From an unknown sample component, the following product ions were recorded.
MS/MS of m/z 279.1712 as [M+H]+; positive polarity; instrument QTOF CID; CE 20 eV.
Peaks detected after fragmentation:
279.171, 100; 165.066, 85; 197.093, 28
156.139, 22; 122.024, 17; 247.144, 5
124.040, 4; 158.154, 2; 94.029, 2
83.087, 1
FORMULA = C15H22N2O3
SMILES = COCCN(C(=O)c1cncc(O)c1)C1CCC(C)C1
